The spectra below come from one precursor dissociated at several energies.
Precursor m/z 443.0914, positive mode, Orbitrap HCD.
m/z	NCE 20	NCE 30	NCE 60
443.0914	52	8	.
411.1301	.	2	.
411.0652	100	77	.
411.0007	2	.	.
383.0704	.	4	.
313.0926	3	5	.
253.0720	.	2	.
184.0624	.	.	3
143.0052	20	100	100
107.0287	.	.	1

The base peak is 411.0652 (C20H13ClFN4O3+) when the collision energy is low and 143.0052 (C7H5ClF+) when it is high.
{"adduct": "[M+H]+", "fragments": "411.0652 C20H13ClFN4O3+; 143.0052 C7H5ClF+", "formula": "C21H16ClFN4O4", "smiles": "COC(=O)c1cccc(-n2ccn3c(=O)n(Cc4c(F)cccc4Cl)nc3c2=O)c1C"}
